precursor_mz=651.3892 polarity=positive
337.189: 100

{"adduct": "[2M+Na]+", "formula": "C19H26N2O2", "rdbe": "8", "instrument": "Bruker timsTOF Pro 2", "collision_energy": "60 eV", "ccs": "258.1"}
